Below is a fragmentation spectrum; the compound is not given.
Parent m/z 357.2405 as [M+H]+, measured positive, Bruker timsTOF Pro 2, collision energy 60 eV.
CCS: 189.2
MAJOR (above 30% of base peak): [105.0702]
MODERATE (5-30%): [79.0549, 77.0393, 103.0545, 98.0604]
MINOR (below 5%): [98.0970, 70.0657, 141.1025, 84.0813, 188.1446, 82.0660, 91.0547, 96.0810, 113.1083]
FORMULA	C19H28N6O
SMILES	CC(C)c1nnnn1CC(=O)NC1CCN(CCc2ccccc2)CC1
